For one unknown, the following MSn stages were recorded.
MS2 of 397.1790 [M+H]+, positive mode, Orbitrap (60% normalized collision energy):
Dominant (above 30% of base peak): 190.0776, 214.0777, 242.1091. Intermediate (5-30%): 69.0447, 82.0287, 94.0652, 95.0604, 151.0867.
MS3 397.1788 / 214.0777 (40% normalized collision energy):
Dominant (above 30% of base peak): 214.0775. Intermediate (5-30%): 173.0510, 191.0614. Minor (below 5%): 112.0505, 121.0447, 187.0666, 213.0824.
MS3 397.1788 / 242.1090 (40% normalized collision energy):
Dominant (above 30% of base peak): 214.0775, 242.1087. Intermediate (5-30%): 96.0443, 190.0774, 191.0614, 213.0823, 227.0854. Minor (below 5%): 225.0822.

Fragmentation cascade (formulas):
C20H22FN6O2+, minus C8H13N3O2 gives C12H9FN3+
C20H22FN6O2+, minus C6H9N3O2 gives C14H13FN3+
Formula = C20H21FN6O2
Smiles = Cn1c(N2CCC(Nc3nccc(-c4ccccc4F)n3)C2)cc(=O)n(C)c1=O
